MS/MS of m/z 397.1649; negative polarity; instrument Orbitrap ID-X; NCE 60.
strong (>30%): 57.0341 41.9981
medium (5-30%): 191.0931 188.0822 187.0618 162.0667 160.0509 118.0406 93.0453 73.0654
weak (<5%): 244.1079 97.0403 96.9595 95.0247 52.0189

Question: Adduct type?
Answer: [M+Cl]-
Question: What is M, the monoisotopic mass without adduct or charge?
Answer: 362.1954
Question: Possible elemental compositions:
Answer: C18H26N4O4 (+0.3 ppm), C18H32ClFN2S (-1.0 ppm), C13H26F4N4O3 (+3.9 ppm), C17H30O8 (+4.0 ppm); 22 CHNOPSFCl formulas within 5 ppm
Question: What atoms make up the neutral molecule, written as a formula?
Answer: C18H26N4O4
Question: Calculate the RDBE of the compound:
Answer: 8
Question: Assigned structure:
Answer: CC(C)(C)OC(=O)N1CC(NC(=O)c2cccnc2NC(=O)C(C)C)C1
